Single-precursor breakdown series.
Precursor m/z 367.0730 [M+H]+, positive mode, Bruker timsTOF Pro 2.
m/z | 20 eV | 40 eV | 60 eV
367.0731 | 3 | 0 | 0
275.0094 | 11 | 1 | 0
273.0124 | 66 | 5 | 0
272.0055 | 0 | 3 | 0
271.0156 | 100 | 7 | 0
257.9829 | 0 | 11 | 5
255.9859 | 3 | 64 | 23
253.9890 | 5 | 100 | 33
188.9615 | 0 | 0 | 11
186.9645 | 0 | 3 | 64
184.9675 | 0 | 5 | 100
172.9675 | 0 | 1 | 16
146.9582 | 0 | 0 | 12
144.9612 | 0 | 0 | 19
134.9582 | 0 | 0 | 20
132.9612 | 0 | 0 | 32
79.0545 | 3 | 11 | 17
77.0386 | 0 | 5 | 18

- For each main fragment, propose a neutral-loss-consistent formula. 271.0156 C10H9Cl2N4O+, 253.9890 C10H6Cl2N3O+, 144.9612 C6H3Cl2+, 79.0545 C6H7+, 77.0386 C6H5+
- Deduce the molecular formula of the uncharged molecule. C16H16Cl2N4O2
- Top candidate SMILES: Cc1nc(C(=O)NC2C=CC(CO)C2)nn1-c1c(Cl)cccc1Cl
